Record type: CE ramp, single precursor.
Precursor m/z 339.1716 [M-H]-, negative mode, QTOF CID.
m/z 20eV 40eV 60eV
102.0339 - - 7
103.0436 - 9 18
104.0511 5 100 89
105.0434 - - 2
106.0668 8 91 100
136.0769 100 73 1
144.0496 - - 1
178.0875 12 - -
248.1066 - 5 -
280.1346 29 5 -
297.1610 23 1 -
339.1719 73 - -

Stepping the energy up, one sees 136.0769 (C8H10NO-) lose its lead to 106.0668 (C7H8N-).
Fragments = 297.1610 C18H21N2O2-, 280.1346 C18H18NO2-, 178.0875 C10H12NO2-, 136.0769 C8H10NO-, 106.0668 C7H8N-, 104.0511 C7H6N-, 103.0436 C7H5N-
Formula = C20H24N2O3
Smiles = COCc1ccc(NC(=O)CC(NC(C)=O)c2ccc(C)cc2)cc1
Name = 3-acetamido-N-[4-(methoxymethyl)phenyl]-3-(4-methylphenyl)propanamide
